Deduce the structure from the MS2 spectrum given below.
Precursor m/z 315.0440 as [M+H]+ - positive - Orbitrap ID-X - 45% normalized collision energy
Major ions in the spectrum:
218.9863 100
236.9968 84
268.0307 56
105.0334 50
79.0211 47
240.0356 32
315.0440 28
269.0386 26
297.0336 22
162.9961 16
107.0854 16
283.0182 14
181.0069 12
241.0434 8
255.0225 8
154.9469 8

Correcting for [M+H]+, the parent compound comes out at 315.0440 - 1.0073 = 314.0367 Da.
47 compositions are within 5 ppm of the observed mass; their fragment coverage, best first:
C15H10N2O4S +1.9 ppm, 98%
C7H12ClFN6O3S +1.0 ppm, 96%
C8H16ClN4O3PS -0.6 ppm, 91%
C15H10N2O4S (+1.9 ppm, RDBE 12) gives the best fit to the product ions.
Fragment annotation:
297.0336 C15H9N2O3S+, loss of water (H2O)
269.0386 C14H9N2O2S+, loss of formic acid (or H2O + CO) (CH2O2)
268.0307 C14H8N2O2S+, loss of CH3O2
240.0356 C13H8N2OS+, loss of C2H3O3
236.9968 C9H5N2O4S+, loss of benzene (C6H6)
218.9863 C9H3N2O3S+, loss of C6H8O
181.0069 C7H5N2O2S+, loss of C8H6O2
162.9961 C7H3N2OS+, loss of C8H8O3
105.0334 C7H5O+, loss of C8H6N2O3S; benzoyl
Final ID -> Nc1c(C(=O)c2ccccc2)sc2[nH]c(=O)c(C(=O)O)cc12 | C15H10N2O4S
